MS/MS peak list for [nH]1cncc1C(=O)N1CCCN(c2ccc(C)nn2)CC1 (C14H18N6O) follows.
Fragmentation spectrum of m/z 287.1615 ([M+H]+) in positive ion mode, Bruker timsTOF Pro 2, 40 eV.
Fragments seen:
150.103 / 1.00; 95.025 / 0.57; 193.146 / 0.46; 122.072 / 0.29; 136.088 / 0.23; 124.051 / 0.11; 176.119 / 0.08; 152.082 / 0.07; 148.087 / 0.06; 150.067 / 0.04; 110.073 / 0.04; 138.103 / 0.03; 112.088 / 0.03; 219.125 / 0.03; 94.041 / 0.03; 95.061 / 0.03
